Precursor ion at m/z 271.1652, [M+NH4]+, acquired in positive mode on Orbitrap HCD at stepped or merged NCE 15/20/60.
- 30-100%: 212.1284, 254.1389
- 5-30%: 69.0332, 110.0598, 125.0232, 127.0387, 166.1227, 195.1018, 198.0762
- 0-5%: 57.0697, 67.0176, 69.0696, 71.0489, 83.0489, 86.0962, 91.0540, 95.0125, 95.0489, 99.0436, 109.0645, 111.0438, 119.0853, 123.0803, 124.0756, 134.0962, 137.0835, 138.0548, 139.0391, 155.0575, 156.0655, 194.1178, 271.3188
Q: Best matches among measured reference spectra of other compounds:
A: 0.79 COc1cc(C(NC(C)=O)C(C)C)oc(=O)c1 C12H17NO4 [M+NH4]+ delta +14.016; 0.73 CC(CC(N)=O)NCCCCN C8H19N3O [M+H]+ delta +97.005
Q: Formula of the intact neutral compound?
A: C13H19NO4
Q: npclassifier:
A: Polyketides > Cyclic polyketides
Q: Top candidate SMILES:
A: CCC(C)C(NC(C)=O)c1cc(OC)cc(=O)o1
Q: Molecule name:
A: Campyrone A
